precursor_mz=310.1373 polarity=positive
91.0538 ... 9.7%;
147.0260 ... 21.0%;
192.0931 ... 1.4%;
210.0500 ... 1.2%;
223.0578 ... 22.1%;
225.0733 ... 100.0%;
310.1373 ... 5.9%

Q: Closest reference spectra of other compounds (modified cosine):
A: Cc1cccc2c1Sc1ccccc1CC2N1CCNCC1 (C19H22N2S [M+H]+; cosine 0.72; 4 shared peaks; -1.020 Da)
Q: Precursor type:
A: [M+H]+
Q: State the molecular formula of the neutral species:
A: C18H19N3S
Q: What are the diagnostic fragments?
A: 91.0538 = benzyl/tropylium
Q: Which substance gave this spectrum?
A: N-(6,11-dihydrodibenzo[b,e]thiepin-11-ylmethyl)-N-(4,5-dihydro-1H-imidazol-2-yl)amine
Q: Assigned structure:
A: c1ccc2c(c1)CSc1ccccc1C2CNC1=NCCN1
Q: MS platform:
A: Orbitrap ID-X
Q: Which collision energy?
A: NCE 30
